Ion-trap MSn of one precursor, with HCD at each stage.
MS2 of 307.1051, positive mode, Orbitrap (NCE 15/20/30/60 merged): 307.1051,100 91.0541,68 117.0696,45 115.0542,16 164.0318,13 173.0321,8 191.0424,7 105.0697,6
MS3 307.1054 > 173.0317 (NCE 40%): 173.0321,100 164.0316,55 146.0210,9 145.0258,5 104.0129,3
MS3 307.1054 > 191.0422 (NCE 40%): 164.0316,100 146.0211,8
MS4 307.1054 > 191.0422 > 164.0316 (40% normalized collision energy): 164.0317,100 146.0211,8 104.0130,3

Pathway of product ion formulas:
C16H14F3N2O+ -(C9H10O)-> C7H4F3N2+
C16H14F3N2O+ -(C9H8)-> C7H6F3N2O+ -(CHN)-> C6H5F3NO+
- Precursor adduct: [M+H]+
- Elemental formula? C16H13F3N2O
- Molecular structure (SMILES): c1cccc(CC2COC(c3ccc(C(F)(F)F)cn3)=N2)c1
- So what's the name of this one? (S)-4-Benzyl-2-(5-(trifluoromethyl)pyridin-2-yl)-4,5-dihydrooxazole
